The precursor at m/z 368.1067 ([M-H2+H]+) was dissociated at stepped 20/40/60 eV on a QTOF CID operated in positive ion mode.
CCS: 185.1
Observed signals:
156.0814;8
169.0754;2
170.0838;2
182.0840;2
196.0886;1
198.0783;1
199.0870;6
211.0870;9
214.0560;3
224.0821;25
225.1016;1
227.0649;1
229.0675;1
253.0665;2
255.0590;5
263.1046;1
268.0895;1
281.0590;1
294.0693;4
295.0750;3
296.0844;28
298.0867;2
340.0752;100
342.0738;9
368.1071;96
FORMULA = C19H19N3O3S
SMILES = CCOC(=O)c1sc(NC(=O)c2cc3cc(C)ccc3nc2C)nc1C
